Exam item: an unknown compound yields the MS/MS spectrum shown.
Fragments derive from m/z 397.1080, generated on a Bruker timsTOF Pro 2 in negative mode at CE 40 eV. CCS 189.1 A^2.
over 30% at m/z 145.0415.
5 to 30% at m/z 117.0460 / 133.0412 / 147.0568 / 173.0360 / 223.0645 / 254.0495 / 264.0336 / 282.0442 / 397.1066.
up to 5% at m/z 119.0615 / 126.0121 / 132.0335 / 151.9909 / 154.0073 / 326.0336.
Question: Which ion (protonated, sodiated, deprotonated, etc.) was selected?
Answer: [M-H]-
Question: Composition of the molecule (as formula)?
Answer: C20H19ClN4O3
Question: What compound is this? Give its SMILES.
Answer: O=C(Cn1c(=O)[nH]c2ccccc21)Nc1ccc(Cl)cc1C(=O)N1CCCC1
Question: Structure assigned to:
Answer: N-[4-chloro-2-(pyrrolidine-1-carbonyl)phenyl]-2-(2-oxo-2,3-dihydro-1H-1,3-benzodiazol-1-yl)acetamide
